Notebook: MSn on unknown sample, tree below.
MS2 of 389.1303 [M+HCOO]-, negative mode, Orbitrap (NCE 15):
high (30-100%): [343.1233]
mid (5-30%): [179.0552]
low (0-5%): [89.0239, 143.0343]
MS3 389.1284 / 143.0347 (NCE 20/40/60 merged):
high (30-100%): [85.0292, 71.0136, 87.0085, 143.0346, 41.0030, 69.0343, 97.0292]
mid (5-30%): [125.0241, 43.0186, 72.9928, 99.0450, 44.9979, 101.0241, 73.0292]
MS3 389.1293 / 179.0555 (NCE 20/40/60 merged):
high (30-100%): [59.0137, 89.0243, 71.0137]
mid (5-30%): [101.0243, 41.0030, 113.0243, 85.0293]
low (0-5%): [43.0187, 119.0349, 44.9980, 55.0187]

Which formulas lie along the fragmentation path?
C13H25O13-, minus C7H18O9 gives C6H7O4-
C13H25O13-, minus C7H14O7 gives C6H11O6-
1. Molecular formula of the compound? C12H24O11
2. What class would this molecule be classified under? Fatty Acyls / Fatty acyl glycosides
3. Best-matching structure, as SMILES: OCC(O)C(O)C(OC1OC(CO)C(O)C(O)C1O)C(O)CO
4. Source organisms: Helianthus annuus
